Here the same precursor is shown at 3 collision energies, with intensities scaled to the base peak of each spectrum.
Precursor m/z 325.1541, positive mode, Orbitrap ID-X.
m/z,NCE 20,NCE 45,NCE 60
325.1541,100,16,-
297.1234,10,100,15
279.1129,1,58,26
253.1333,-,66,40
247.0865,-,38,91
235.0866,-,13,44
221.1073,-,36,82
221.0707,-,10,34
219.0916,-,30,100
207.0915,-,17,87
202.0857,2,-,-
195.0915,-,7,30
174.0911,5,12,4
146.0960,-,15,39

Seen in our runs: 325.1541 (C19H21N2O3+) tops the low-energy scan, 219.0916 (C15H11N2+) tops the high-energy scan.
Ion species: [M+H]+
Proposed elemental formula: C19H20N2O3
2D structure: N(CCOC)c1c(C(=O)OCC)cnc2c1ccc1ccccc12
